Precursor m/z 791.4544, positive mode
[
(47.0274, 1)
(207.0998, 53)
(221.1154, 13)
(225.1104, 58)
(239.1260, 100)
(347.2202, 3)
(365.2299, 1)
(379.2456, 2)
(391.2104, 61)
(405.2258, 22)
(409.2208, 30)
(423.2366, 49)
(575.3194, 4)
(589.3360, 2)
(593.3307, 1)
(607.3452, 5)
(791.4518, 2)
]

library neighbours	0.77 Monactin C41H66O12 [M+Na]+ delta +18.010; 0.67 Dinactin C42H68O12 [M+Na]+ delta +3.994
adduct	[M+Na]+
neutral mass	768.4660
formula	C41H68O13
precursor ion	C41H68NaO13+
fragments	391.2104 C22H31O6+, 239.1260 C11H20NaO4+, 225.1104 C10H18NaO4+
rdbe	8
class	Organic acids and derivatives > Carboxylic acids and derivatives > Tetracarboxylic acids and derivatives
smiles	C1CC(C(C)C(=O)O)OC1CC(C)OC(=O)C(C)C1CCC(CC(C)OC(=O)C(C)C2CCC(CC(C)OC(=O)C(C)C3CCC(CC(O)CC)O3)O2)O1
instrument	Orbitrap ID-X
collision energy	NCE 45%
